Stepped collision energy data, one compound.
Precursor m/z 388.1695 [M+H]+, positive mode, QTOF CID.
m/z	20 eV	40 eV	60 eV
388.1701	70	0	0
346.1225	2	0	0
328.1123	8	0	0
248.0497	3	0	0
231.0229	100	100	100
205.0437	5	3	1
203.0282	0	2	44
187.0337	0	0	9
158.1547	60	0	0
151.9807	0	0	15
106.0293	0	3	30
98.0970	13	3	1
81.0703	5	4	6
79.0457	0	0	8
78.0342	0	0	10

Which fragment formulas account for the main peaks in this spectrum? 203.0282 C10H7N2OS+; 158.1547 C9H20NO+; 151.9807 C6H2NO2S+; 106.0293 C6H4NO+; 98.0970 C6H12N+. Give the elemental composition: C20H25N3O3S. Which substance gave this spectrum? N-(2-{[4-(propan-2-yloxy)cyclohexyl]carbamoyl}thiophen-3-yl)pyridine-4-carboxamide. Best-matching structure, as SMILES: CC(C)OC1CCC(NC(=O)c2sccc2NC(=O)c2ccncc2)CC1.
